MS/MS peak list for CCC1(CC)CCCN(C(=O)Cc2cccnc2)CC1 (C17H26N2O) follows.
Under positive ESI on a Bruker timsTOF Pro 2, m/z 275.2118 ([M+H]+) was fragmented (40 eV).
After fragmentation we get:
High: 94.065, 120.045 | Mid: 92.050, 93.058, 154.159, 156.175, 275.212 | Low: 69.070
